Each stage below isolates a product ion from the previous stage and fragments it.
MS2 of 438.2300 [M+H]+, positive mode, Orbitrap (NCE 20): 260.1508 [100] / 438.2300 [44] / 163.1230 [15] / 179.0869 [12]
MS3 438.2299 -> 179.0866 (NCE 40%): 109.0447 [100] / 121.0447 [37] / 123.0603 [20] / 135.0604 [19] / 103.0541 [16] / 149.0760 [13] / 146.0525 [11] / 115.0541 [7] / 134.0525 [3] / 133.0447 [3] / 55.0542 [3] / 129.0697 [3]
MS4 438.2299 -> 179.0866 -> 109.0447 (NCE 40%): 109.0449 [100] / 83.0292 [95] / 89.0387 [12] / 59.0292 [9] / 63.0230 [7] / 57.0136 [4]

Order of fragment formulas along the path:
C24H29FN5O2+ -(C13H17N5O)-> C11H12FO+ -(C4H6O)-> C7H6F+
Q: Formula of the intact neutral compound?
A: C24H28FN5O2
Q: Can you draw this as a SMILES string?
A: Fc1ccc(C2(NC(=O)Cc3c(C)nn(-c4nc(C)cc(C)n4)c3C)CCOCC2)cc1
